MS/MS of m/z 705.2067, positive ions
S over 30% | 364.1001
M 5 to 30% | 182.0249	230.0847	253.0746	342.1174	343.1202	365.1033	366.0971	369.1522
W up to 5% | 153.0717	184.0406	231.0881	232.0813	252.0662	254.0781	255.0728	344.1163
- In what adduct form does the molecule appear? [2M+Na]+
- Write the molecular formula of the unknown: C16H20FNO4S
- Which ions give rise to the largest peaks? 230.0847 C10H16NO3S+
- Please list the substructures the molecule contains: amide, sulfone, benzene ring, pyrrolidine, aryl fluoride
- Can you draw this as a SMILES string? CC(C)(Oc1ccc(F)cc1)C(=O)N1CC2CS(=O)(=O)CC2C1
- MS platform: Bruker timsTOF Pro 2
- Collision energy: stepped 20/40/60 eV
- Collision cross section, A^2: 251.0
